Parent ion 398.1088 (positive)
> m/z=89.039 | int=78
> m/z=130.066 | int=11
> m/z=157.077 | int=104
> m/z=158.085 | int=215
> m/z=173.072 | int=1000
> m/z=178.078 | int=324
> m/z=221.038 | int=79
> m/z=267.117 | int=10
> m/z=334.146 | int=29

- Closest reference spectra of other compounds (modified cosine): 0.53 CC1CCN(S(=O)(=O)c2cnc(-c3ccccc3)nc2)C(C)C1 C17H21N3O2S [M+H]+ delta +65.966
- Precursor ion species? [M+H]+
- Give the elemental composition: C19H16FN5O2S
- Assign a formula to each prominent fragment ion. 178.078 C9H9FN3+, 89.039 C7H5+
- Sum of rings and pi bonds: 14
- Annotation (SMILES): Cn1c(-c2ccccc2F)nnc1S(=O)(=O)Cc1ccc(-n2ccnc2)cc1
- Which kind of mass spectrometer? Bruker timsTOF Pro 2
- CE: 40 eV
- CCS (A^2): 197.4
